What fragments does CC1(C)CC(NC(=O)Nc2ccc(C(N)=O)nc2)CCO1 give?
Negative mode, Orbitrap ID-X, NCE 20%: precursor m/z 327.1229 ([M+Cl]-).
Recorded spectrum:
[136.051|428[C6H6N3O-] 242.986|23 291.146|1000[C14H19N4O3-] 327.123|51]
